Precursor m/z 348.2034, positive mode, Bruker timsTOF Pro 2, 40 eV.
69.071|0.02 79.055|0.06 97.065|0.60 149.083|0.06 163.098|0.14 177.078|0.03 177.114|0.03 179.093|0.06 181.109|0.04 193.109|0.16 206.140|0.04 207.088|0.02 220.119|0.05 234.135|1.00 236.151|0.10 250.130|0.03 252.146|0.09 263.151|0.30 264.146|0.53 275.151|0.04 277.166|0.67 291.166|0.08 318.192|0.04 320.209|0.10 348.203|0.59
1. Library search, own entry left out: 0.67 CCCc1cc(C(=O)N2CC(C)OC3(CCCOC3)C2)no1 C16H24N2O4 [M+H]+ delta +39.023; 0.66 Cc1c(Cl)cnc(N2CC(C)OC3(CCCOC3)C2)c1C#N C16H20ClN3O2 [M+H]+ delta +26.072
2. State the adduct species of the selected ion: [M+H]+
3. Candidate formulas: C17H25N5O3 (+1.1 ppm), C12H28F3N5OS (-1.6 ppm), C12H26ClN9O (+3.6 ppm), C16H30ClN3O3 (-4.2 ppm), C17H25F4N3 (-6.7 ppm); 22 CHNOPSFCl formulas within 10 ppm
4. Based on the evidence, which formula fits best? C17H25N5O3
5. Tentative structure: CN1CCN(c2cc(N3CCOC4(CCCOC4)C3)ncn2)CC1=O
